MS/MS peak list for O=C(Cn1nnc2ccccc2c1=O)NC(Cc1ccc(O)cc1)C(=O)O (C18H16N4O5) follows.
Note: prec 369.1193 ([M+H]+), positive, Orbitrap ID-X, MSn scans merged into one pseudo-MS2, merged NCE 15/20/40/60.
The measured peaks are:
|Mass|I(rel)|Annotation|
|:---|:---|:---|
|177.0659|100||
|107.0490|68|C7H7O+|
|120.0443|60||
|65.0385|56|C5H5+|
|121.0283|47||
|295.1077|41||
|132.0441|38|C8H6NO+|
|148.0755|30|C9H10NO+|
|238.0861|23||
|165.0546|20|C9H9O3+|
|92.0493|19||
|95.0488|18|C6H7O+|
|267.1127|17||
|77.0384|14|C6H5+|
|146.0596|14|C9H8NO+|
|150.0548|12|C8H8NO2+|
|119.0489|12|C8H7O+|
|136.0757|12|C8H10NO+|
|91.0540|10|C7H7+|
|51.0229|9||
